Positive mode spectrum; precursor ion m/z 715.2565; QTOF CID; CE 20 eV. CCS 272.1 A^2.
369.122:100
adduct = [2M+Na]+
formula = C18H19FN2O4
fragments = 369.122 C18H19FN2NaO4+
